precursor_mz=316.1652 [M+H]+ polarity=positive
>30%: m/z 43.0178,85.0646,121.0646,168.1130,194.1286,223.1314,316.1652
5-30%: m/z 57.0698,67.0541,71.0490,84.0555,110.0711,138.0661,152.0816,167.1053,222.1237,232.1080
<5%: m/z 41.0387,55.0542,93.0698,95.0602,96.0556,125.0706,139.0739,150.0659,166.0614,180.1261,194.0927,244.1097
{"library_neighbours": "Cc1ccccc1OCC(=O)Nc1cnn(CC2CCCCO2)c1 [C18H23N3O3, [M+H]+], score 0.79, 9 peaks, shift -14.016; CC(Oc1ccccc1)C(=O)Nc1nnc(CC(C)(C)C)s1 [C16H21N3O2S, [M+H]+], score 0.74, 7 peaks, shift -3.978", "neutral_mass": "315.1583", "formula": "C17H21N3O3", "diagnostic_ions": "57.0698 = butyl cation", "groups": "amide; benzene ring; pyrazole", "smiles": "CC(Oc1ccccc1)C(=O)Nc1cnn(CC2CCCO2)c1", "instrument": "Orbitrap ID-X", "collision_energy": "30% (normalized)"}
